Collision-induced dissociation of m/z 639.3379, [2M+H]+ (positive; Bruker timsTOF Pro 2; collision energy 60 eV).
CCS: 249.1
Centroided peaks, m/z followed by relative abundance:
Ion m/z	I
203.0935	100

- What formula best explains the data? C15H21N5O3
- Resolved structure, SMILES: CCCN(CC(=O)O)C(=O)c1cn(C)nc1-c1cnn(CC)c1
